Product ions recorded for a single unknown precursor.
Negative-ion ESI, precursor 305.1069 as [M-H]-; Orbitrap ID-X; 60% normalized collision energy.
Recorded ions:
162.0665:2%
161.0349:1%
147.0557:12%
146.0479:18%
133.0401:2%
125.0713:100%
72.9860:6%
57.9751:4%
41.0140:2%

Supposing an [M-H]- ion, M works out to 305.1069 + 1.0073 = 306.1142 Da.
Considering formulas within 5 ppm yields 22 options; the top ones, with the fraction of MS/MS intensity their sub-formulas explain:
C11H16F2N4O4 +0.7 ppm, 92%
C16H19ClN2O2 +2.2 ppm, 92%
C15H19N2O3P +2.8 ppm, 92%
C14H18N4O2S -2.8 ppm, 100%
C14H15FN4O3 +4.4 ppm, 94%
m/z 72.9860 fits CHN2S- from C14H18N4O2S but has no sub-formula in C14H15FN4O3.
With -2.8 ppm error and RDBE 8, C14H18N4O2S fits the fragments better than the alternatives.
Main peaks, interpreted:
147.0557 C8H7N2O-, loss of C6H10N2OS
146.0479 C8H6N2O-, loss of C6H11N2OS
72.9860 CHN2S-, loss of C13H16N2O2
57.9751 CNS-, loss of C13H17N3O2
Best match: c1c(C)c(C#N)c(=O)n(NC(=S)NC(=O)CC(C)C)c1C [C14H18N4O2S]
